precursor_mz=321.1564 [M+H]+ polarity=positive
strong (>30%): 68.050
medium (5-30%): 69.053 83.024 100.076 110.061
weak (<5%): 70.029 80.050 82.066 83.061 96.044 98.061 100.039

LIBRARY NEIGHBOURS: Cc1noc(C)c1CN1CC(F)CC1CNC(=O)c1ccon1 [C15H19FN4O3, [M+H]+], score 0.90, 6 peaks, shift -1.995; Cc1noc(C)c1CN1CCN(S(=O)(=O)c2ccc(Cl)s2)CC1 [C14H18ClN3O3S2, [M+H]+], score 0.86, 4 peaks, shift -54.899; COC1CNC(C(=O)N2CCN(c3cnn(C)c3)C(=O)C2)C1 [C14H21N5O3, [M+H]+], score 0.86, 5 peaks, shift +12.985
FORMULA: C15H20N4O4
FRAGMENTS: 110.061 C6H8NO+, 100.076 C5H10NO+, 83.024 C3H3N2O+, 68.050 C4H6N+
GROUPS: amide; methoxy; pyrrolidine
SMILES: n1c(C)noc1C1CC(OC)CN1C(=O)Cc1c(C)noc1C
INSTRUMENT: Bruker timsTOF Pro 2
COLLISION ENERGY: 60 eV
CCS: 177.4
